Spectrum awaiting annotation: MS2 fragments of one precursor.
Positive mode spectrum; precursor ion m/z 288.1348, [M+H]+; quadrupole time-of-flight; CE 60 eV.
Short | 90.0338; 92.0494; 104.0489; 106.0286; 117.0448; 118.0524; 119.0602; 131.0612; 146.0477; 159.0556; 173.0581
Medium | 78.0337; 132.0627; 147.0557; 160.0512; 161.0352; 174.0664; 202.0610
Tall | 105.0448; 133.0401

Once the [M+H]+ adduct is accounted for, M = 288.1348 - 1.0073 = 287.1275 Da.
Q: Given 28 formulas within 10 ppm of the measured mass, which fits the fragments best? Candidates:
C8H17N9OS -0.5 ppm, 84%
C15H17N3O3 +1.9 ppm, 97%
C9H18N7O2P +5.4 ppm, 79%
C8H14FN9O2 +7.2 ppm, 84%
In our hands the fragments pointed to C15H17N3O3: +1.9 ppm, RDBE 9.
Identify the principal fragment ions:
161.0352 C8H5N2O2+, loss of C7H13NO
160.0512 C8H6N3O+, loss of C7H12O2
147.0557 C8H7N2O+, loss of C7H11NO2
133.0401 C7H5N2O+, loss of C8H13NO2
105.0448 C6H5N2+, loss of C9H13NO3
Each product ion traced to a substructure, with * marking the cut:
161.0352 *Oc1nc2cc(C(*)=O)ccc2[nH]1
147.0557 *COc1nc2cc(*)ccc2[nH]1
133.0401 *Oc1nc2cc(*)ccc2[nH]1
Structure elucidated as CCOc1nc2cc(C(=O)N3CCC34COC4)ccc2[nH]1; its formula is C15H17N3O3.
Heads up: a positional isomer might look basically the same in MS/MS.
